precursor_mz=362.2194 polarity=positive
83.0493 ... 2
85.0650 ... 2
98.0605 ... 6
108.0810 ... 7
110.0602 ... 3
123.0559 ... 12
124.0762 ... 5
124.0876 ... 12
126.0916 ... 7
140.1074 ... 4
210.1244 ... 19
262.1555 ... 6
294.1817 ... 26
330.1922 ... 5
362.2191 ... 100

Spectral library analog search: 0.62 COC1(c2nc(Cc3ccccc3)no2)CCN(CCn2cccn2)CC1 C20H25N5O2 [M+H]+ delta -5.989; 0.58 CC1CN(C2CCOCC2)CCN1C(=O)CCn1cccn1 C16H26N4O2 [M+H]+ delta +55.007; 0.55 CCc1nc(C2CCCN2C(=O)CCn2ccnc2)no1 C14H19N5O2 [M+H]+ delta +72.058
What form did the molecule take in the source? [M+H]+
Possible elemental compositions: C18H27N5O3 (+2.0 ppm), C13H28ClN9O (+4.4 ppm), C17H31NO7 (+5.7 ppm), C18H30ClF2N3 (+6.9 ppm), C15H29ClFN7 (-9.9 ppm); 25 CHNOPSFCl formulas within 10 ppm
Composition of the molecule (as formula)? C18H27N5O3
Which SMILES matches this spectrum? COC1(c2nc(C3CCOCC3)no2)CCN(CCn2cccn2)CC1
Can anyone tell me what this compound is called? 4-methoxy-4-[3-(oxan-4-yl)-1,2,4-oxadiazol-5-yl]-1-[2-(1H-pyrazol-1-yl)ethyl]piperidine
Instrument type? Bruker timsTOF Pro 2
Which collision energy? 20/40/60 eV combined
CCS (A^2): 194.0
